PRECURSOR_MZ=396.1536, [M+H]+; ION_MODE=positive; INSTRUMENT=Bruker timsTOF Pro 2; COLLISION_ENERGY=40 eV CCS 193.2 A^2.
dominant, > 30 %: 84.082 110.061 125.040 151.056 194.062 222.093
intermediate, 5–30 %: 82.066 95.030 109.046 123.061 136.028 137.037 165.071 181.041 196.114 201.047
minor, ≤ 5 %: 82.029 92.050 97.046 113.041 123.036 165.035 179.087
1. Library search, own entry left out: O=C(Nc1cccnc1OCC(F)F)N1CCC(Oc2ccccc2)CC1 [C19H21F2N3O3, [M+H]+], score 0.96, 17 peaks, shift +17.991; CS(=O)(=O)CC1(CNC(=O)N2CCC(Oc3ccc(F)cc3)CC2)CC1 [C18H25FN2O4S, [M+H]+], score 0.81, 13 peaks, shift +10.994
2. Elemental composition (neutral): C19H20F3N3O3
3. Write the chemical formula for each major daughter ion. 201.047 C8H7F2N2O2+; 196.114 C11H15FNO+; 84.082 C5H10N+
4. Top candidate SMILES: O=C(Nc1cccnc1OCC(F)F)N1CCC(Oc2ccc(F)cc2)CC1
